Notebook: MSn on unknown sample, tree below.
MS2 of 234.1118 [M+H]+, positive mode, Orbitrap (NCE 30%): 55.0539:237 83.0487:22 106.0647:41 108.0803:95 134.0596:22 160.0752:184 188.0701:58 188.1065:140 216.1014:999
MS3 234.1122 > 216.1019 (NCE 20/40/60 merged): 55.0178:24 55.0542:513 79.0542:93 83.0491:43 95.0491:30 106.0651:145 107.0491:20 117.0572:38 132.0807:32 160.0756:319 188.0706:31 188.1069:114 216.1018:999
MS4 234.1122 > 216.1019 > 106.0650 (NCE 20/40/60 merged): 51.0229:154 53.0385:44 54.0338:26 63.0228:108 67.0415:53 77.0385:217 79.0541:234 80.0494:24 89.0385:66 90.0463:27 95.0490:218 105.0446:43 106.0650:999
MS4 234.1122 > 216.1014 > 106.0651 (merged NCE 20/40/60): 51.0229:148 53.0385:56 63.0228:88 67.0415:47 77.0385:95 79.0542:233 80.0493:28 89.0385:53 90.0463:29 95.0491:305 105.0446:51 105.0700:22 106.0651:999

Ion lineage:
C13H16NO3+ -(H2O)-> C13H14NO2+ -(C6H6O2)-> C7H8N+
C13H16NO3+ -(H2O)-> C13H14NO2+ -(C6H6O2)-> C7H8N+
Candidate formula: C13H15NO3
Best-matching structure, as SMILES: Cc1ccc(NC(=O)C2CCC2)cc1C(=O)O
What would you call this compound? 5-(Cyclobutanecarboxamido)-2-methylbenzoic acid
